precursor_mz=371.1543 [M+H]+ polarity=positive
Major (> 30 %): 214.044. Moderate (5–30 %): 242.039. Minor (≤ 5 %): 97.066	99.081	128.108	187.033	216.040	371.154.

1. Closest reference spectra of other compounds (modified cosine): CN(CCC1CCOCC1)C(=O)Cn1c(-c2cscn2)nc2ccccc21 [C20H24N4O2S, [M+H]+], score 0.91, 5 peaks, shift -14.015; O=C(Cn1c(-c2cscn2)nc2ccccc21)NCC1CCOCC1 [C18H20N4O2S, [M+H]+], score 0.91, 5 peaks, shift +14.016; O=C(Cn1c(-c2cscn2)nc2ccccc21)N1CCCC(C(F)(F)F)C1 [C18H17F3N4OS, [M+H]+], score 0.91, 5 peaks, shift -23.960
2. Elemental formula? C19H22N4O2S
3. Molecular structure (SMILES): CN(CC1CCOCC1)C(=O)Cn1c(-c2cscn2)nc2ccccc21
4. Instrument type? Bruker timsTOF Pro 2
5. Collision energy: 40 eV
6. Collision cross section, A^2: 188.7
